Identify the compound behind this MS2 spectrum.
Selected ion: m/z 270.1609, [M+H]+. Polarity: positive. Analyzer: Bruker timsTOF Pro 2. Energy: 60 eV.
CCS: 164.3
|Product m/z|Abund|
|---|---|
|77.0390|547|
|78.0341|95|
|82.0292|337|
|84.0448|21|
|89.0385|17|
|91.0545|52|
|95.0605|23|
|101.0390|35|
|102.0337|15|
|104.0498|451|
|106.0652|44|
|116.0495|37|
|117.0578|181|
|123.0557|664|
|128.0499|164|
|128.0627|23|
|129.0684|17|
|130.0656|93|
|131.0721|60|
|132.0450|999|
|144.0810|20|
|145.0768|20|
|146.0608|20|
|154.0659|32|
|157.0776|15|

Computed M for [M+H]+: 270.1609 - 1.0073 = 269.1536
Candidates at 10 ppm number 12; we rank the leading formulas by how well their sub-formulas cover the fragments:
C16H19N3O +3.0 ppm, 97%
C13H20FN3O2 -1.2 ppm, 62%
C13H23N3OS -9.5 ppm, 61%
C14H24NO2P -3.1 ppm, 44%
C9H16FN9 +8.7 ppm, 42%
Formula C16H19N3O matches the most product ion signal (+3.0 ppm, 9 rings plus double bonds).
Fragment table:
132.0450 C8H6NO+, loss of C8H14N2
123.0557 C6H7N2O+, loss of C10H13N
104.0498 C7H6N+, loss of C9H14N2O
82.0292 C4H4NO+, loss of C12H16N2
77.0390 C6H5+, loss of C10H15N3O; phenyl
Note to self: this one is Cc1nn(C)cc1C(=O)N1CCCCc2ccccc21, C16H19N3O.
